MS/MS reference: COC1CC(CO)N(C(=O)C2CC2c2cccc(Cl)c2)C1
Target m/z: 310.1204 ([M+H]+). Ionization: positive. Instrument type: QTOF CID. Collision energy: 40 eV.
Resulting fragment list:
(82.066 m/z, 9.7) (C5H8N+) | (100.076 m/z, 7.8) (C5H10NO+) | (114.092 m/z, 9.5) (C6H12NO+) | (115.055 m/z, 15.8) (C9H7+) | (116.062 m/z, 12.0) (C9H8+) | (132.103 m/z, 17.3) (C6H14NO2+) | (143.049 m/z, 5.6) (C10H7O+) | (144.058 m/z, 100.0) | (151.032 m/z, 5.2) (C9H8Cl+) | (161.016 m/z, 6.1) (C10H6Cl+) | (179.027 m/z, 5.4) (C10H8ClO+) | (189.022 m/z, 2.1)
CCS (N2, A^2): 174.4
